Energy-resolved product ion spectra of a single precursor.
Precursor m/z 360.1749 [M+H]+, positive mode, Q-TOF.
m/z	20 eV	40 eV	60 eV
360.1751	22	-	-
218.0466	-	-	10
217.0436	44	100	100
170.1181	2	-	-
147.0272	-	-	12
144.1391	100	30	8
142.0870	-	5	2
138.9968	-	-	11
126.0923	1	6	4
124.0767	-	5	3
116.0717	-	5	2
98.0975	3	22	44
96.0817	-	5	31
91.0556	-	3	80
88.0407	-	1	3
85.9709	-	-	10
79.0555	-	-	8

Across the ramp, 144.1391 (C8H18NO+) is the base peak at the low end and 217.0436 (C11H9N2OS+) at the high end.
1. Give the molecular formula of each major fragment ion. 217.0436 C11H9N2OS+, 144.1391 C8H18NO+, 138.9968 C5H3N2OS+, 98.0975 C6H12N+, 96.0817 C6H10N+, 91.0556 C7H7+
2. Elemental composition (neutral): C19H25N3O2S
3. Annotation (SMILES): CCOCC1CCCN(C(=O)Nc2ncc(Cc3ccccc3)s2)C1
4. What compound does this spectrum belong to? N-(5-benzyl-1,3-thiazol-2-yl)-3-(ethoxymethyl)piperidine-1-carboxamide
